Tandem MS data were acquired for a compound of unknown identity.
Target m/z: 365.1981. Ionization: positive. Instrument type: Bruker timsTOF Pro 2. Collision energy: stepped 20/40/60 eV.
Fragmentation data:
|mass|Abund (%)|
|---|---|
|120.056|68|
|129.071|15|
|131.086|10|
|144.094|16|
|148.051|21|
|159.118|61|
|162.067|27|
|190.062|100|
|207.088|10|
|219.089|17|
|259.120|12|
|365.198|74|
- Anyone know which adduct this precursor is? [M+H]+
- Top-ranked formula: C21H24N4O2
- Enter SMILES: Cc1ccc(C)c(C2CCCN2C(=O)c2nc(-c3cnn(C)c3)oc2C)c1
